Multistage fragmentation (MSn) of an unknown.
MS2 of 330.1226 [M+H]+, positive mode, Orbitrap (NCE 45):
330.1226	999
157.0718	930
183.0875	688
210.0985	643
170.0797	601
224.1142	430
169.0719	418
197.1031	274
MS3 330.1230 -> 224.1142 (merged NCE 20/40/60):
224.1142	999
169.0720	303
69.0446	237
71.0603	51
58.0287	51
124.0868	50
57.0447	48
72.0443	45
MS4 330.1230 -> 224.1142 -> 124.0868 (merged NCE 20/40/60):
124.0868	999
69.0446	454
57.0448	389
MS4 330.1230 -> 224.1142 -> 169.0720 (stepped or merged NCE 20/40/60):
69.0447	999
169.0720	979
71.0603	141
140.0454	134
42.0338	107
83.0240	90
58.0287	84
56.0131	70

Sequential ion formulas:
C12H20N5O4S+ -(C3H6O2S)-> C9H14N5O2+ -(C3H5N)-> C6H9N4O2+
1. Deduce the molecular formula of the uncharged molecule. C12H19N5O4S
2. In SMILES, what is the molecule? c1(OC)nc(OC)nc(N2CCN(S(=O)(=O)C3CC3)CC2)n1
